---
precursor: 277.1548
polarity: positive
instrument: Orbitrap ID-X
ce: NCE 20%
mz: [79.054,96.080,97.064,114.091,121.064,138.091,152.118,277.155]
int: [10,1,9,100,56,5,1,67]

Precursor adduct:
[M+H]+
What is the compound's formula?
C15H20N2O3
Note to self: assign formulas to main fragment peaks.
138.091 C8H12NO+, 121.064 C8H9O+, 114.091 C6H12NO+, 97.064 C6H9O+, 79.054 C6H7+
2D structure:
COc1cccc(CNC(=O)NC2CC3CCC2O3)c1
What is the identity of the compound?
1-[(3-methoxyphenyl)methyl]-3-{7-oxabicyclo[2.2.1]heptan-2-yl}urea
